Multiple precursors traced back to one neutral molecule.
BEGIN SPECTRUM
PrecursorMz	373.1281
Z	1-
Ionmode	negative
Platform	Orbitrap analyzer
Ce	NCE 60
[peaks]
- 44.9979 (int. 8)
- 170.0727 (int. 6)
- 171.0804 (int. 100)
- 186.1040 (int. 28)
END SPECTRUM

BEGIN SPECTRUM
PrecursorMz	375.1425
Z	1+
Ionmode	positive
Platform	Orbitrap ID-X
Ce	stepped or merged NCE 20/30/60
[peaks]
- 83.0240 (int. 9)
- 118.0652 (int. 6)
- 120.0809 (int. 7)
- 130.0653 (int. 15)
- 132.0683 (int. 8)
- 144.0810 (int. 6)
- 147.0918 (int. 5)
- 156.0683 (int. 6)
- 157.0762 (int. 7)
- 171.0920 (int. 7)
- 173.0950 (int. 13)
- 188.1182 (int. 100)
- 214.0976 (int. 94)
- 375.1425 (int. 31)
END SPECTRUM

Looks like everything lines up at 374.1354 from 373.1281 as [M-H]-, 374.1352 from 375.1425 as [M+H]+ neutral.
Anyone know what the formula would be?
C19H17F3N4O
Formula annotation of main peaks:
from the [M+H]+ precursor, 214.0976 C12H12N3O+, 188.1182 C11H14N3+, 171.0920 C11H11N2+, 157.0762 C10H9N2+, 156.0683 C10H8N2+
Annotated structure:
Cc1nn(C)c(NC(=O)NCc2cc(F)c(F)c(F)c2)c1-c1ccccc1
